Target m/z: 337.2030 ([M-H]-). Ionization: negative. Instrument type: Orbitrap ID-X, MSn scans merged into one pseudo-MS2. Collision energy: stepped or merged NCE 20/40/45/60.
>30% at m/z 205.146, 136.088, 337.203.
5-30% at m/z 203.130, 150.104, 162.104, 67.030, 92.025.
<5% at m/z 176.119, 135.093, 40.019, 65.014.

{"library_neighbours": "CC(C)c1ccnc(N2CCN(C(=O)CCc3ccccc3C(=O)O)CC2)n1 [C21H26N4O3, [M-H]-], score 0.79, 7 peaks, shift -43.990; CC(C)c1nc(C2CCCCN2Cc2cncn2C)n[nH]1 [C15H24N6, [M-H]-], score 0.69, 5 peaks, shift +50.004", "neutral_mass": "338.2107", "formula": "C20H26N4O", "fragments": "205.146 C11H17N4-; 203.130 C11H15N4-; 176.119 C10H14N3-; 162.104 C9H12N3-; 150.104 C8H12N3-; 136.088 C7H10N3-; 135.093 C8H11N2-; 92.025 C4H2N3-", "rdbe": "10", "smiles": "C(Cc1ccccc1)C(=O)N1CCC(Nc2ccnc(C(C)C)n2)C1"}
